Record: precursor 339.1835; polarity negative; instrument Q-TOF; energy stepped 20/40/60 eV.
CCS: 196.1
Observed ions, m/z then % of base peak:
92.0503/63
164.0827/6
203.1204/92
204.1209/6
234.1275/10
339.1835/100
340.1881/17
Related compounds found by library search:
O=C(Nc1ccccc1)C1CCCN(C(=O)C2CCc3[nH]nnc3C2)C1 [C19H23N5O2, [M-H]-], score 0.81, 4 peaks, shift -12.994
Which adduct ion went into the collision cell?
[M-H]-
So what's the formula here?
C19H24N4O2
Write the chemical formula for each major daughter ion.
203.1204 C12H15N2O-, 164.0827 C8H10N3O-, 92.0503 C6H6N-
Please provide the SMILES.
CCCc1[nH]ncc1C(=O)N1CCCC(C(=O)Nc2ccccc2)C1
